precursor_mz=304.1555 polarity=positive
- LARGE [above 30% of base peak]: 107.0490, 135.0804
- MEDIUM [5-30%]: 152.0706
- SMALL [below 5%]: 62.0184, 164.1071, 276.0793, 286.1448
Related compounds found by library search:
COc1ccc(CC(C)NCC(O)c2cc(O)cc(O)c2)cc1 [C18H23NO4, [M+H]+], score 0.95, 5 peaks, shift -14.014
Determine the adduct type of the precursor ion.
[M+H]+
Give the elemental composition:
C17H21NO4
Main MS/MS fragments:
152.0706 C8H10NO2+, 135.0804 C9H11O+, 107.0490 C7H7O+
Structurally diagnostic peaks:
107.0490 = hydroxybenzyl
Chemical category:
Benzene and substituted derivatives / Phenethylamines
Predicted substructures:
phenol, alcohol, secondary amine, benzene ring
Elucidated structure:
CC(Cc1ccc(O)cc1)NCC(O)c1cc(O)cc(O)c1
State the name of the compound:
fenoterol
Instrument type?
Orbitrap ID-X
CE:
NCE 30%
